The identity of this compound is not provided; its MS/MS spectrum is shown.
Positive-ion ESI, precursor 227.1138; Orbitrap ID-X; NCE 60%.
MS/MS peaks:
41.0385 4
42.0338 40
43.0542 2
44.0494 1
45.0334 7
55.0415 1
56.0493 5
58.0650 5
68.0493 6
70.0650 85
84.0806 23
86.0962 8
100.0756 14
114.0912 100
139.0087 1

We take [M+H]+, so the intact neutral weighs 227.1138 - 1.0073 = 226.1065 Da.
With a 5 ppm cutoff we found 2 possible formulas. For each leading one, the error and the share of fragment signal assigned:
C9H14N4O3 -0.3 ppm, 100%
C7H16F2N4S +0.7 ppm, 60%
m/z 114.0912: C6H12NO+ (C9H14N4O3); unassigned (C7H16F2N4S).
Highest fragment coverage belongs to C9H14N4O3, which deviates by -0.3 ppm and has RDBE 5.
Observed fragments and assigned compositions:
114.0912 C6H12NO+, loss of C3H3N3O2
100.0756 C5H10NO+, loss of C4H5N3O2; methylene-morpholinium
86.0962 C5H12N+, loss of C4H3N3O3
84.0806 C5H10N+, loss of C4H5N3O3
70.0650 C4H8N+, loss of C5H7N3O3
68.0493 C4H6N+, loss of C5H9N3O3
56.0493 C3H6N+, loss of C6H9N3O3
45.0334 C2H5O+, loss of C7H10N4O2
42.0338 C2H4N+, loss of C7H11N3O3
Candidate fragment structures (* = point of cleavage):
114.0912 *CCN1CCOCC1
100.0756 *CN1CCOCC1
Any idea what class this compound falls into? Azoles / Imidazoles
This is Nimorazole (C9H14N4O3): O=[N+]([O-])c1cncn1CCN1CCOCC1
